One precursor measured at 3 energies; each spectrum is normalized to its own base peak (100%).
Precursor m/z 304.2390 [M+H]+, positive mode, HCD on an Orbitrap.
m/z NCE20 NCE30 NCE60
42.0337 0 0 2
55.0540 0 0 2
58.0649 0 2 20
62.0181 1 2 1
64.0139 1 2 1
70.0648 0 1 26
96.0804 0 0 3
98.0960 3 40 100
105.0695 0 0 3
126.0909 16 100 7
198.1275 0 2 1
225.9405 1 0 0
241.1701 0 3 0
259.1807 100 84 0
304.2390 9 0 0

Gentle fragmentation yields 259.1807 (C16H23N2O+) as the main ion, while stronger fragmentation makes 98.0960 (C6H12N+) the main ion.
1. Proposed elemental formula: C18H29N3O
2. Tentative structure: Cc1ccc(C(CNC(=O)C2CCCN(C)C2)N(C)C)cc1
